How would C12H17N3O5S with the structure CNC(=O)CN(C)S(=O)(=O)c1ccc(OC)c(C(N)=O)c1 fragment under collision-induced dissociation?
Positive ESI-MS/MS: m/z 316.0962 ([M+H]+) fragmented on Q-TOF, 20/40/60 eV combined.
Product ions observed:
76.0312:25 77.0391:67 95.0496:163 107.0386:37 120.0212:28 123.0443:32 134.0356:118 135.0414:161 150.0553:112 151.0409:94 164.0710:41 199.0064:93 214.0172:43 228.0329:32 299.0710:999
